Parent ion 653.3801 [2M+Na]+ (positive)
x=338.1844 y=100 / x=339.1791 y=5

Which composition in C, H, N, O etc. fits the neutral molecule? C18H25N3O2. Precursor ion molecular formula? C36H50N6NaO4+. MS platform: Bruker timsTOF Pro 2. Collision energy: 40 eV. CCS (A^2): 268.3.
